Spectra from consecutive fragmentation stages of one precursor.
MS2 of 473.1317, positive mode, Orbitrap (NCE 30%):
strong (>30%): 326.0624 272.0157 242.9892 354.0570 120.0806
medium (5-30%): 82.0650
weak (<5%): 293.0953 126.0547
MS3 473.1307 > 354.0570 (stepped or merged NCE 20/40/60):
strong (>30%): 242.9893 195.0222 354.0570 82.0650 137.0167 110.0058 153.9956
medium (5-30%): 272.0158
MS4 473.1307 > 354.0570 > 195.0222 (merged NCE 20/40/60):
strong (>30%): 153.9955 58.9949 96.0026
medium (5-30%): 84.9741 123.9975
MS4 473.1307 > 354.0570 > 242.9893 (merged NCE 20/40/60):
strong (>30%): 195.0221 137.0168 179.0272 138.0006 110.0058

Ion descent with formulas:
C22H25N4O4S2+ -(C8H9N)-> C14H16N3O4S2+ -(C6H9NO)-> C8H7N2O3S2+
How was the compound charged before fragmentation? [M+H]+. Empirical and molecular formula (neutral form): C22H24N4O4S2. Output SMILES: Cc1nc(-c2cc(S(=O)(=O)N3CCC(C(=O)N4CCc5ccccc54)CC3)c(C)s2)no1.
